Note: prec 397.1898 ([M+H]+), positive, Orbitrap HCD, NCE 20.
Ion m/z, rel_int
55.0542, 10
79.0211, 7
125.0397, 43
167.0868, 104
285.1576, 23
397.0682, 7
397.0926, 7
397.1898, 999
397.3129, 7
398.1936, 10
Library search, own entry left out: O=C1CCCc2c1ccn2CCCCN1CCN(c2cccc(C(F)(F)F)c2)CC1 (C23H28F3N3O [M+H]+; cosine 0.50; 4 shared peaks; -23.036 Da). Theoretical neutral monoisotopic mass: 396.1825. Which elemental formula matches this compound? C21H24F4N2O. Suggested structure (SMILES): Fc1ccc(OCCCCN2CCN(c3cccc(C(F)(F)F)c3)CC2)cc1. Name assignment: 1-[4-(4-fluorophenoxy)butyl]-4-[3-(trifluoromethyl)phenyl]piperazine.
